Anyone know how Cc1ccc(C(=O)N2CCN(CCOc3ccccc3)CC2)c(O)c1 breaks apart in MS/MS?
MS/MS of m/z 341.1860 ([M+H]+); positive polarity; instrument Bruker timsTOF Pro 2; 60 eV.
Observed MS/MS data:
strong (>30%): 135.0445 [C8H7O2+] 77.0384 [C6H5+] 107.0495 [C7H7O+]
medium (5-30%): 79.0539 [C6H7+] 85.0759 [C4H9N2+] 84.0808 [C5H10N+] 113.1073 [C6H13N2+]
weak (<5%): 84.0679 [C4H8N2+] 70.0647 [C4H8N+] 207.1495 [C12H19N2O+] 121.0651 [C8H9O+] 164.1074 [C10H14NO+]
CCS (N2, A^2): 189.4
